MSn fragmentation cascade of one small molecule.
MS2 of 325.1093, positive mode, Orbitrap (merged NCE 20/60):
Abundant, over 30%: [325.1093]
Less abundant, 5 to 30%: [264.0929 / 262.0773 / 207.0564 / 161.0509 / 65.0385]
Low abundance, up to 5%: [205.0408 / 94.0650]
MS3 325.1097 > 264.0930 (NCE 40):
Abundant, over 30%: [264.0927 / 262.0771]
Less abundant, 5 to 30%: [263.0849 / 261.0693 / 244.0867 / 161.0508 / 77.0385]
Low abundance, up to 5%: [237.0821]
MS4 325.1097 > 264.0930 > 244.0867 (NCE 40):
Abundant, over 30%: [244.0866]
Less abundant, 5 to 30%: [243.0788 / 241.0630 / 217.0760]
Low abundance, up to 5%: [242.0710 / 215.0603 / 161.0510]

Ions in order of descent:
C17H14FN4O2+ -(CH3NO2)-> C16H11FN3+ -(FH)-> C16H10N3+
How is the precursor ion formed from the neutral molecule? [M+H]+. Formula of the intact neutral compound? C17H13FN4O2. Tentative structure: O=C(O)c1ccccc1Nc1nc(Nc2ccccc2)ncc1F.
